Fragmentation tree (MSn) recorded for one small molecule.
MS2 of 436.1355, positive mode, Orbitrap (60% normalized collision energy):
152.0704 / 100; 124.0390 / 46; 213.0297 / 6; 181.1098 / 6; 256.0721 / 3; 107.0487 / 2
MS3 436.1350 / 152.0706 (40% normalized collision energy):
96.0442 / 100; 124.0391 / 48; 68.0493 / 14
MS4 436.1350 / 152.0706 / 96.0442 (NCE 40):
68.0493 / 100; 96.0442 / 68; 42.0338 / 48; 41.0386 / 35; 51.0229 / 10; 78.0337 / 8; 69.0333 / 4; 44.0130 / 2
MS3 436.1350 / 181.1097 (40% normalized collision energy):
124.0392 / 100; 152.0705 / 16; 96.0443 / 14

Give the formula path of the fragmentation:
C20H26N3O4S2+, minus C12H16N2O2S2 gives C8H10NO2+, minus C3H4O gives C5H6NO+
C20H26N3O4S2+, minus C10H11N2O2S2 gives C10H15NO2+
- What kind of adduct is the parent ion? [M+H]+
- Give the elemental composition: C20H25N3O4S2
- SMILES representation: CCOc1ccc(OCC)c(NS(=O)(=O)c2c(C)sc(C)c2-c2cc(C)[nH]n2)c1
- Identify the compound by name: N-(2,5-diethoxyphenyl)-2,5-dimethyl-4-(3-methyl-1H-pyrazol-5-yl)thiophene-3-sulfonamide
